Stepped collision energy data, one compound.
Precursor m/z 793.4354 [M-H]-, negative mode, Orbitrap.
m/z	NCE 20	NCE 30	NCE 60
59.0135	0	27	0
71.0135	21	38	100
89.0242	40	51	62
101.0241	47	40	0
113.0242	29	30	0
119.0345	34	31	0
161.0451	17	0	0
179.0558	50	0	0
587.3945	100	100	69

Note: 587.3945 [C35H55O7-] is the top peak at low CE, replaced by 71.0135 [C3H3O2-] once the energy is high.
Base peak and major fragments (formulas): 587.3945 C35H55O7-; 179.0558 C6H11O6-; 161.0451 C6H9O5-; 119.0345 C4H7O4-; 113.0242 C5H5O3-; 101.0241 C4H5O3-; 89.0242 C3H5O3-; 71.0135 C3H3O2-
Molecular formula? C42H66O14
What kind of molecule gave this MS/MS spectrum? Terpene glycosides
Natural-product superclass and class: Terpenoids / Triterpenoids / Ursane and Taraxastane triterpenoids
Proposed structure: CC1CCC2(C(=O)OC3OC(CO)C(O)C(O)C3O)CCC3(C(=O)O)C(=CCC4C5(C)CCC(OC6OC(C)C(O)C(O)C6O)C(C)(C)C5CCC43C)C2C1C
Known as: Quinovic acid 3-O-(6-deoxy-beta-D-glucopyranoside) 28-O-beta-D-glucopyranosyl ester
